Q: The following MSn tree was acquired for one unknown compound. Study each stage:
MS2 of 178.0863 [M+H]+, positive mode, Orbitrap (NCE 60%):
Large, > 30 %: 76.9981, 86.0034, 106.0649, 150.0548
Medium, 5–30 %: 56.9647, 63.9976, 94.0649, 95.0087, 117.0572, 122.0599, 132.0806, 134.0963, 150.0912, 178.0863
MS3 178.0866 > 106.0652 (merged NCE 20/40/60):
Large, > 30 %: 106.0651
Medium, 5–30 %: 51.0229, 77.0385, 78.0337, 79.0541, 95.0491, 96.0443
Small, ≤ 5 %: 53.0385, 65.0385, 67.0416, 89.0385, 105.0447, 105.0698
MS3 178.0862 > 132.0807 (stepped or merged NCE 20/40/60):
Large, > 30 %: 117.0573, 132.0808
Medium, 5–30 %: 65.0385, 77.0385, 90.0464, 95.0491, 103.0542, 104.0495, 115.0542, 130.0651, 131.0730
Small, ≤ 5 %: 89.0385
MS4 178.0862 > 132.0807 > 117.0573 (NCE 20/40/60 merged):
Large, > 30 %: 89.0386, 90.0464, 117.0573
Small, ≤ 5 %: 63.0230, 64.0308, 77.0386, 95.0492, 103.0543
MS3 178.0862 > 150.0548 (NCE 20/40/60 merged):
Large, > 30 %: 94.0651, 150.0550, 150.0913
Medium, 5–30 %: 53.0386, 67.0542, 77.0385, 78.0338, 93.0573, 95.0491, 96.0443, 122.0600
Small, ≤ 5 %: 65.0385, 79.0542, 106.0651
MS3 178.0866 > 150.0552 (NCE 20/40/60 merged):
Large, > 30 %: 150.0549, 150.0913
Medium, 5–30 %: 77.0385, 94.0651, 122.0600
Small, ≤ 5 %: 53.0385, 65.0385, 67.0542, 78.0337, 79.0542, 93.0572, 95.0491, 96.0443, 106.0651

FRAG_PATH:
C10H12NO2+ -(C3H4O2)-> C7H8N+
C10H12NO2+ -(CH2O2)-> C9H10N+ -(CH3)-> C8H7N+
C10H12NO2+ -(C2H4)-> C8H8NO2+
C10H12NO2+ -(C2H4)-> C8H8NO2+
FORMULA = C10H11NO2
SMILES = O=C(O)c1ccnc2c1CCCC2
NAME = 5,6,7,8-Tetrahydroquinoline-4-carboxylic acid
